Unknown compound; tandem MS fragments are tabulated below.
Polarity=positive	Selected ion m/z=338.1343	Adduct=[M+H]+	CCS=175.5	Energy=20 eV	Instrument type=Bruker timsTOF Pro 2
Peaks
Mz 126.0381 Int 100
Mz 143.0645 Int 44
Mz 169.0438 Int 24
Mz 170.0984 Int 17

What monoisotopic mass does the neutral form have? 337.1260. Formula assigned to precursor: C16H21FN3O2S+. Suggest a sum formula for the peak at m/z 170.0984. C9H13FNO+. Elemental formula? C16H20FN3O2S. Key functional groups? urea; benzene ring; thiazole; aryl fluoride. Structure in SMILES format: Cc1cnc(C(C)NC(=O)NC(C)COc2ccccc2F)s1.
